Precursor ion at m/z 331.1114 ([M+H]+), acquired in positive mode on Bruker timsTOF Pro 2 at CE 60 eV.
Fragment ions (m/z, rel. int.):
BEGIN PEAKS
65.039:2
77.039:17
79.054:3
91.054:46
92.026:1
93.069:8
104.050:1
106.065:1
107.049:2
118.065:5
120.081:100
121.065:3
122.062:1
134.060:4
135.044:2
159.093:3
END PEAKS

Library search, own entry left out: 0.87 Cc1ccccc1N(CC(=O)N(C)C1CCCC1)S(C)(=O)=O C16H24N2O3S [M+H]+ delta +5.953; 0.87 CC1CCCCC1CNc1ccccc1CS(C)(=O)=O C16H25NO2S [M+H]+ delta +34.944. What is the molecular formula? C17H18N2O3S. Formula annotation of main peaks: 159.093 C10H11N2+, 120.081 C8H10N+, 118.065 C8H8N+, 93.069 C7H9+, 91.054 C7H7+, 79.054 C6H7+, 77.039 C6H5+. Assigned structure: C(CC#N)N(c1cccc(C)c1)S(=O)(=O)c1ccccc1OC.
